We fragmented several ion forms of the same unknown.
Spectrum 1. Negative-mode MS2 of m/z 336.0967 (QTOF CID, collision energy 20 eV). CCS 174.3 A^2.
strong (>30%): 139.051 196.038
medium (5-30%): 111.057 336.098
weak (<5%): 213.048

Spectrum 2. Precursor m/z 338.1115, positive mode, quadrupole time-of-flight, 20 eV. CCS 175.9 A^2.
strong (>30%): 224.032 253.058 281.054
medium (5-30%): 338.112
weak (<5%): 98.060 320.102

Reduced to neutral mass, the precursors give 337.1040 from 336.0967 as [M-H]-, 337.1042 from 338.1115 as [M+H]+.
- Molecular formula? C16H14F3N3O2
- Assign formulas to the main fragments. from the [M+H]+ precursor, 281.054 C13H8F3N2O2+, 253.058 C12H8F3N2O+, 224.032 C11H5F3NO+
- SMILES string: O=C(CNC(=O)c1cnc2ccccc2c1C(F)(F)F)NC1CC1
